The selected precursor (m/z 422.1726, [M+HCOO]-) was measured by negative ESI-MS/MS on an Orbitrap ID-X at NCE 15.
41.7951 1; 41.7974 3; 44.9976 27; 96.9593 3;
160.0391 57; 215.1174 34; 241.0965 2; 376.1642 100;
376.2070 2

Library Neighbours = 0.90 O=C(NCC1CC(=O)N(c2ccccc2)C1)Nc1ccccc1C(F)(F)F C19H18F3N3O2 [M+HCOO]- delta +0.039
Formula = C22H23N3O3
Smiles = c1ccc2c(=O)n(CC(C)C)nc(CC(=O)NCC(=O)c3ccccc3)c2c1
Name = EiM08-38448
